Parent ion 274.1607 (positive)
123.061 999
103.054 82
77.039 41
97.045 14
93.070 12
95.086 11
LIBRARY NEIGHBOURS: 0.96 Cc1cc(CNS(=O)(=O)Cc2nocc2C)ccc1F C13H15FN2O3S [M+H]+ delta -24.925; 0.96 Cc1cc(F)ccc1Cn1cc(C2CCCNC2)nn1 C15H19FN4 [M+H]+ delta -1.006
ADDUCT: [M+H-NH3]+
CANDIDATE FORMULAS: C17H23FN2O (+1.8 ppm), C20H22N2 (+5.8 ppm), C17H26N2S (-5.8 ppm), C10H20F2N8 (+7.1 ppm), C12H26N4O2S (+8.0 ppm); 13 CHNOPSFCl formulas within 10 ppm
FORMULA: C17H23FN2O
FRAGMENTS: 123.061 C8H8F+, 103.054 C8H7+, 77.039 C6H5+
SMILES: Cc1cc(F)ccc1CN(C)C(=O)C1CC2CC(N)C2C1
INSTRUMENT: Bruker timsTOF Pro 2
COLLISION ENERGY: 40 eV
CCS: 161.6
